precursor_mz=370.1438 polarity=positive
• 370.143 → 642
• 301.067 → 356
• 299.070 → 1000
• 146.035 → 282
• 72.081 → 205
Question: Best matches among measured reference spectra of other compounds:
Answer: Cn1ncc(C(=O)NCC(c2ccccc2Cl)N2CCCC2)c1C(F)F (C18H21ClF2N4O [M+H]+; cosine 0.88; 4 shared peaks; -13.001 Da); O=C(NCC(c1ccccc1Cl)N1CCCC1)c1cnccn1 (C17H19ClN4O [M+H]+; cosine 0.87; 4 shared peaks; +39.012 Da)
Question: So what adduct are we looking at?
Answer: [M+H]+
Question: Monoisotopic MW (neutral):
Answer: 369.1356
Question: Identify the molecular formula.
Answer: C19H20ClN5O
Question: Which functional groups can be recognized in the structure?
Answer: amide; tertiary amine; benzene ring; pyridine; pyrrolidine; aryl chloride
Question: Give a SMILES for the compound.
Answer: O=C(NCC(c1cccc(Cl)c1)N1CCCC1)c1ccc2nncn2c1
Question: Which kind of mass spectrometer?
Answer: Bruker timsTOF Pro 2
Question: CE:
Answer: 20 eV
Question: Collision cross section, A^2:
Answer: 193.3
